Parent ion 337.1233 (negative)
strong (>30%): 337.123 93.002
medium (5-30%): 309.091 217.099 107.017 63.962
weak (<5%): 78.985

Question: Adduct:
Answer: [M-H]-
Question: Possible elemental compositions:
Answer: C16H22N2O4S (+1.6 ppm), C11H23ClN6O2S (+4.2 ppm), C16H25ClF2OS (+6.8 ppm), C12H15F5N6 (+8.1 ppm); 66 CHNOPSFCl formulas within 10 ppm
Question: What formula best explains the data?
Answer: C16H22N2O4S
Question: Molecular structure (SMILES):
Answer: CCS(=O)(=O)CCNC(=O)c1ccc(N2CCCCC2=O)cc1
Question: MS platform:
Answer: Bruker timsTOF Pro 2
Question: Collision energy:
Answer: 20 eV
Question: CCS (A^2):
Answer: 188.8
